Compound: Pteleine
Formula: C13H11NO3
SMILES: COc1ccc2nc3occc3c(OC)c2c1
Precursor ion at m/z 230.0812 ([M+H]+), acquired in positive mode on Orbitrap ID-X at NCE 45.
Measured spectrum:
- WEAK, <5%: 158.060
- MEDIUM, 5-30%: 185.047, 186.055, 230.081, 187.063, 200.034
- STRONG, >30%: 214.050, 215.058
